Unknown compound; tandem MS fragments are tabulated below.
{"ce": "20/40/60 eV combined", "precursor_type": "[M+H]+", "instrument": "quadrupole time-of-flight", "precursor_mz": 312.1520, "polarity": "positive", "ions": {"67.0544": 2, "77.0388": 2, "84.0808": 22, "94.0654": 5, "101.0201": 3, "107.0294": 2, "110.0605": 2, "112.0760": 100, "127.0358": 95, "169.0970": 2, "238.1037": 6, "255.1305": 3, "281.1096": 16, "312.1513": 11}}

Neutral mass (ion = [M+H]+): 312.1520 - 1.0073 = 311.1447 Da.
Mass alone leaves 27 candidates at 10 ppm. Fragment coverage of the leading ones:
C15H19F2N3O2 +0.6 ppm, 99%
C10H25N5O2S2 -0.8 ppm, 94%
C13H24F2NO3P -4.7 ppm, 87%
C8H16F3N9O +5.6 ppm, 92%
Peak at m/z 107.0294: consistent with C7H4F+ from C15H19F2N3O2, impossible for C10H25N5O2S2.
The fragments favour C15H19F2N3O2 (+0.6 ppm; RDBE 7).
The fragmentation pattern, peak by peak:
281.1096 C14H15F2N2O2+, loss of methylamine (CH5N)
255.1305 C13H17F2N2O+, loss of C2H3NO
238.1037 C13H14F2NO+, loss of C2H6N2O
127.0358 C7H5F2+, loss of C8H15N3O2
112.0760 C6H10NO+, loss of C9H10F2N2O
94.0654 C6H8N+, loss of C9H12F2N2O2
84.0808 C5H10N+, loss of C10H10F2N2O2; tetrahydropyridinium (piperidine type)
Q: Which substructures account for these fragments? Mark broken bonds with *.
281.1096 *C(=O)N1CCC(C(=O)NCc2ccc(F)cc2F)CC1
255.1305 *N1CCC(C(=O)NCc2ccc(F)cc2F)CC1
238.1037 *CCC(CC*)C(=O)NCc1ccc(F)cc1F
127.0358 *Cc1ccc(F)cc1F
ID: CNC(=O)N1CCC(C(=O)NCc2ccc(F)cc2F)CC1  FORMULA: C15H19F2N3O2
